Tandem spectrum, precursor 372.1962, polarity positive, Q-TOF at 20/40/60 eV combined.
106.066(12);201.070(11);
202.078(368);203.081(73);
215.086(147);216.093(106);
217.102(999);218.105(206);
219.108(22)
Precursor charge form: [M+H]+. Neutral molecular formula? C25H25NO2. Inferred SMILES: O=C(NC(c1ccccc1)c1cccc2ccccc12)C1CC12CCOCC2.
